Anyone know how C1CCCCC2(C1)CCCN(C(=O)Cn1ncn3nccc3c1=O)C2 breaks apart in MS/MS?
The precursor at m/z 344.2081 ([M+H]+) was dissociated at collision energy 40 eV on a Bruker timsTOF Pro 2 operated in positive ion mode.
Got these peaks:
ms2 <- data.frame(mass = c(95.025, 95.086, 109.102, 149.047, 168.176, 177.041),
  rel = c(0.10, 0.04, 0.03, 1.00, 0.47, 0.03),
  ann = c(NA, "C7H11+", "C8H13+", "C6H5N4O+", "C11H22N+", "C7H5N4O2+"))
